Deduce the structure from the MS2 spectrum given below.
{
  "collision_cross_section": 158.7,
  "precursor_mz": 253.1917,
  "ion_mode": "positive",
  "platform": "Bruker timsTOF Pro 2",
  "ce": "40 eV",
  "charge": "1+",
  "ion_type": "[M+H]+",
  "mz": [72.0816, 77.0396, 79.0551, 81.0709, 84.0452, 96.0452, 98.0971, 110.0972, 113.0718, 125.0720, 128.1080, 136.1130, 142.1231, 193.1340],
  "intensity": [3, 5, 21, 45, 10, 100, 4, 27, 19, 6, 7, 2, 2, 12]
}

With [M+H]+ as the ion type, we get M = 253.1917 - 1.0073 = 252.1844.
A 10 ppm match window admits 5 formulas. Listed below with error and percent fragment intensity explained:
C7H24N8S -0.2 ppm, 3%
C14H24N2O2 +2.6 ppm, 100%
C9H25ClN6 +6.0 ppm, 1%
C7H21FN8O +8.7 ppm, 11%
Of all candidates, C14H24N2O2 explains the product ions best (+2.6 ppm, RDBE 4).
Observed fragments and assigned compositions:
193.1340 C11H17N2O+, loss of C3H8O
128.1080 C7H14NO+, loss of C7H11NO
125.0720 C6H9N2O+, loss of C8H16O
113.0718 C5H9N2O+, loss of C9H16O
110.0972 C7H12N+, loss of C7H13NO2
96.0452 C5H6NO+, loss of C9H19NO
84.0452 C4H6NO+, loss of C10H19NO
81.0709 C6H9+, loss of C8H16N2O2
79.0551 C6H7+, loss of C8H18N2O2
Likely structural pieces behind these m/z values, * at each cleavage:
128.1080 *CN(*)C1CCCCC1O
113.0718 *N(*)Cc1cc(C)no1
96.0452 *Cc1cc(C)no1
84.0452 *c1cc(C)no1
Identification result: 2-{[(3-methyl-1,2-oxazol-5-yl)methyl](propan-2-yl)amino}cyclohexan-1-ol (C14H24N2O2) with SMILES Cc1cc(CN(C(C)C)C2CCCCC2O)on1.
